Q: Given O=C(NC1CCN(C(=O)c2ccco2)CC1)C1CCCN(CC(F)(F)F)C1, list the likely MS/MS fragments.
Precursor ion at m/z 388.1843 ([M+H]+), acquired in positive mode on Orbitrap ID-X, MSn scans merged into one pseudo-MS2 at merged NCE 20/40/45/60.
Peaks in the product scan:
strong (>30%): 166.0839 [C7H11F3N+] 95.0127 [C5H3O2+] 178.0864 [C10H12NO2+]
medium (5-30%): 110.0212 [C3H3F3N+] 388.1845 [C18H25F3N3O3+] 138.0525 [C5H7F3N+] 55.0542 [C4H7+] 195.1130 [C10H15N2O2+] 124.0392 [C6H6NO2+] 67.0542 [C5H7+] 82.0651 [C5H8N+]
weak (<5%): 112.0369 [C3H5F3N+] 194.0788 [C8H11F3NO+] 68.0495 [C4H6N+] 92.0307 [C3H4F2N+] 83.0729 [C5H9N+] 124.0370 [C4H5F3N+]
